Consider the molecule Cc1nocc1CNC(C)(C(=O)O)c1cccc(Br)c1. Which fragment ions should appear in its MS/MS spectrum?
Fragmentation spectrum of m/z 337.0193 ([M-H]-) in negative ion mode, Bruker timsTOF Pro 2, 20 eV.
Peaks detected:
78.9174=999(Br-) 96.0445=461(C5H6NO-) 154.9495=439(C6H4Br-) 195.9754=177(C8H7BrN-)
CCS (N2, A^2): 257.8
